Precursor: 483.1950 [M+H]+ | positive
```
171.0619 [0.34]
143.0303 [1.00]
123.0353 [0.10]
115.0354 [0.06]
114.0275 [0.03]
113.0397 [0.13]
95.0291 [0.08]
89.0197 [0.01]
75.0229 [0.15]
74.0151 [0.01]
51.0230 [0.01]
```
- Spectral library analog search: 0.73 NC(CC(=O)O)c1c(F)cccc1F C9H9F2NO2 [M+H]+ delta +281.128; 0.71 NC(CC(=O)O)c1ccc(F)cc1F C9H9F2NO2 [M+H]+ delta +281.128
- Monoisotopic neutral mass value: 482.1878
- Which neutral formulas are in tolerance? C24H24F2N6O3 (-0.1 ppm), C15H34F3N6O2PS2 (+0.6 ppm), C23H28F2N2O7 (+2.6 ppm); 153 CHNOPSFCl formulas within 5 ppm
- What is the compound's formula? C24H24F2N6O3
- Peak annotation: 171.0619 C9H9F2O+, 143.0303 C7H5F2O+, 115.0354 C6H5F2+, 95.0291 C6H4F+
- Index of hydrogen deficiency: 15
- Molecular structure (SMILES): O(C)c1cnc(-c2nn(Cc3c(F)cc(OCC)cc3F)c(OC)c2C)nc1Nc1ccncc1
- Which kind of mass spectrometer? Orbitrap ID-X, MSn scans merged into one pseudo-MS2
- Collision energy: NCE 20/30/40/60 merged
